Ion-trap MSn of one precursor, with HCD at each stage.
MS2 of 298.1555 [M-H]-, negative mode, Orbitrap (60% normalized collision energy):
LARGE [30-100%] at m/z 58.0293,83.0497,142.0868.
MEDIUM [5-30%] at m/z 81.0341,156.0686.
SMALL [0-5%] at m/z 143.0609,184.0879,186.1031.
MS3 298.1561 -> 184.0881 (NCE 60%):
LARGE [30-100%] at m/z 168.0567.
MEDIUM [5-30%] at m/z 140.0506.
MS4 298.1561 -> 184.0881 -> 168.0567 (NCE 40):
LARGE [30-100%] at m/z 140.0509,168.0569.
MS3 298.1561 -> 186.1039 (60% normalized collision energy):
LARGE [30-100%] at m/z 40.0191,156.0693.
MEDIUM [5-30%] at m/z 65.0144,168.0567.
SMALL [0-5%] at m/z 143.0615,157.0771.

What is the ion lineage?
C17H20N3O2- -(C6H10O2)-> C11H10N3- -(CH4)-> C10H6N3-
C17H20N3O2- -(C6H8O2)-> C11H12N3-
Empirical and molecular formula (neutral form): C17H21N3O2
Structure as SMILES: n1[nH]c(CN(C)C(=O)C2(O)CCCC2)cc1-c1ccccc1
